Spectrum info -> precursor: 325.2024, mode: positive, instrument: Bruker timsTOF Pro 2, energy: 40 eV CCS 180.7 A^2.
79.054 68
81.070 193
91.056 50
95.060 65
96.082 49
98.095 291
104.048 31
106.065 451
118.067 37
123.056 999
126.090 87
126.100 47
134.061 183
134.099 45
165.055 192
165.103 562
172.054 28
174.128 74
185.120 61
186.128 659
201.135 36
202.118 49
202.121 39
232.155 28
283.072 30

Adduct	[M+H]+
Formula	C19H24N4O
Smiles	C#CCN(Cc1cccc(C)n1)C(=O)c1c(C)nn(CCC)c1C
